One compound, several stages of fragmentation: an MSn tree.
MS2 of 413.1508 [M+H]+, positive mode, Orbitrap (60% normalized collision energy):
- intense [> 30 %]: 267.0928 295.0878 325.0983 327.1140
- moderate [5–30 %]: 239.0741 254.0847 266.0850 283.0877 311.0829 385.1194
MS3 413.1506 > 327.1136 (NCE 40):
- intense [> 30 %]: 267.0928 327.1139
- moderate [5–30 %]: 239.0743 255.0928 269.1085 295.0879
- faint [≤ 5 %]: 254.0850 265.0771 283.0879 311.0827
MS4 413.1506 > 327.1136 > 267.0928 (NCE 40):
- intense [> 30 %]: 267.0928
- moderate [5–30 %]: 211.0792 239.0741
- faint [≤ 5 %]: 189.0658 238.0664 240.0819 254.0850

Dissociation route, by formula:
C22H22FN2O5+ -(C4H6O2)-> C18H16FN2O3+ -(C2H4O2)-> C16H12FN2O+
Identify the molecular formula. C22H21FN2O5. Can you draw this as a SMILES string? CCOC(=O)COc1cc(-c2ccc(F)cc2)nc2ccc(NC(=O)COC)cc12. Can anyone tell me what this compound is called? ETHYL 2-{[2-(4-FLUOROPHENYL)-6-(2-METHOXYACETAMIDO)QUINOLIN-4-YL]OXY}ACETATE.
